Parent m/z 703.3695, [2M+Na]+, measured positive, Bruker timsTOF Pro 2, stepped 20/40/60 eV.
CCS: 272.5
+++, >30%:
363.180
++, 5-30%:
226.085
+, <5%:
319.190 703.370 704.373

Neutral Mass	340.1899
Formula	C19H24N4O2
Fragments	363.180 C19H24N4NaO2+
Groups	carboxylic acid, tertiary amine, benzene ring, pyrrolidine
Smiles	O=C(O)C1(c2ccccc2)CCN(Cc2nnc3n2CCCCC3)C1
